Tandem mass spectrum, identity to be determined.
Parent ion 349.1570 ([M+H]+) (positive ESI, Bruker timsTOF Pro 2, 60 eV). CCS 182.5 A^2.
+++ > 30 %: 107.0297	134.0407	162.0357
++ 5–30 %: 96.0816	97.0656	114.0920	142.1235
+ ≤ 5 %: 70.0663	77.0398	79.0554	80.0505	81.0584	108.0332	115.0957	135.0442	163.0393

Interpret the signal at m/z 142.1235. C8H16NO+
Neutral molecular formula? C18H21FN2O4
Can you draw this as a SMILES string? C1C(OCC)C(C)(C)C1(NC(=O)c1cc2cc(F)ccc2[nH]1)C(=O)O
Record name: 3-ethoxy-1-(5-fluoro-1H-indole-2-amido)-2,2-dimethylcyclobutane-1-carboxylic acid
